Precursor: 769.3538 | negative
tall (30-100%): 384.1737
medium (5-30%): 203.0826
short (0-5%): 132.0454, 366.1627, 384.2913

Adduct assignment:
[2M-H]-
Give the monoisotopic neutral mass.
385.1802
Molecular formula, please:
C21H24FN3O3
For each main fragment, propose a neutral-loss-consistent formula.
203.0826 C11H11N2O2-; 132.0454 C8H6NO-
Structure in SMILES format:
CCNC(=O)c1ccc(C)c(NC(=O)c2cc(F)cc(N3CCOCC3)c2)c1
Instrument:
Bruker timsTOF Pro 2
Collision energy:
60 eV
Collision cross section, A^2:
268.1
